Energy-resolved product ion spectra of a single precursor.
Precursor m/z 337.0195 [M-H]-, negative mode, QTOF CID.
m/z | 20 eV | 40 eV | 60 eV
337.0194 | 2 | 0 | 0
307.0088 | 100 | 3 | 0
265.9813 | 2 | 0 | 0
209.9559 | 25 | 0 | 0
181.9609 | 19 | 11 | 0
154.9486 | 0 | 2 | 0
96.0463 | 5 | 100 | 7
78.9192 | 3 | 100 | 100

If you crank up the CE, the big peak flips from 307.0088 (C13H12BrN2O2-) to 78.9192 (Br-).
formula	C14H15BrN2O3
smiles	N(C(=O)c1oc(C)nc1C)C(CO)c1ccc(Br)cc1
name	N-[1-(4-bromophenyl)-2-hydroxyethyl]-2,4-dimethyl-1,3-oxazole-5-carboxamide
